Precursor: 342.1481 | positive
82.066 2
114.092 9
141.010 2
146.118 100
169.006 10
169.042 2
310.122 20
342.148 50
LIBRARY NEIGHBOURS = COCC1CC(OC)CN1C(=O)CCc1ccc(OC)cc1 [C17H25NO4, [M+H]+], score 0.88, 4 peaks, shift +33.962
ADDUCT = [M+H]+
CANDIDATE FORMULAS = C13H25F2N3OS2 (+0.3 ppm), C17H24ClNO4 (+4.2 ppm), C13H22F3N3O2S (+6.9 ppm), C9H21FN7O4P (+9.3 ppm), C18H19N3O4 (+9.6 ppm); 53 CHNOPSFCl formulas within 10 ppm
FORMULA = C17H24ClNO4
PRECURSOR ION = C17H25ClNO4+
FRAGMENTS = 310.122 C16H21ClNO3+, 169.006 C8H6ClO2+, 146.118 C7H16NO2+
SMILES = CCOc1c(Cl)cccc1CC(=O)N1CC(OC)CC1COC
NAME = 2-(3-chloro-2-ethoxyphenyl)-1-[(2S,4R)-4-methoxy-2-(methoxymethyl)pyrrolidin-1-yl]ethan-1-one
INSTRUMENT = Bruker timsTOF Pro 2
COLLISION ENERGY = 20 eV
CCS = 174.9
